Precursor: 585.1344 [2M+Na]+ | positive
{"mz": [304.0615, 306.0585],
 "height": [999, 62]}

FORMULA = C13H15NO4S
INSTRUMENT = Bruker timsTOF Pro 2
COLLISION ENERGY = 20 eV
CCS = 227.6
